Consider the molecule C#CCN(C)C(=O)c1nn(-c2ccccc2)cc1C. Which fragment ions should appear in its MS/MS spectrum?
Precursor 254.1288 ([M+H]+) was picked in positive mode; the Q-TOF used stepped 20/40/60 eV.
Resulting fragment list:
#m/e | Rel. Int.
77.0395 | 105
103.0548 | 24
104.0504 | 38
117.0579 | 38
128.0506 | 62
130.0657 | 66
142.0533 | 99
155.0612 | 28
185.0719 | 1000
